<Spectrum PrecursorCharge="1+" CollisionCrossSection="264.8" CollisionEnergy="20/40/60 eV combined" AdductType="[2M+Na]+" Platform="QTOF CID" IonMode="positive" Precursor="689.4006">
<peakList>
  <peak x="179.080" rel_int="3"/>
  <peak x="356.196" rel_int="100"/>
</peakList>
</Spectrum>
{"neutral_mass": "333.2052", "formula": "C18H27N3O3", "precursor_ion": "C36H54N6NaO6+", "fragments": "179.080 C7H12N2NaO2+", "groups": "amide, methoxy, urea, benzene ring, pyrrolidine", "smiles": "COc1ccc(C2CCCN2C(=O)NCCNC(=O)C(C)C)cc1"}
